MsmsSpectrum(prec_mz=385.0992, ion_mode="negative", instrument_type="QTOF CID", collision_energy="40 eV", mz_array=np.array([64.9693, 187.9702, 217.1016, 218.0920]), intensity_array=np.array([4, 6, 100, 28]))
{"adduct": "[M-H]-", "formula": "C17H23ClN2O4S", "smiles": "Cc1c(C(=O)O)cc(Cl)cc1S(=O)(=O)N1CCC2(CCCN(C)C2)C1", "name": "5-chloro-2-methyl-3-({7-methyl-2,7-diazaspiro[4.5]decan-2-yl}sulfonyl)benzoic acid"}
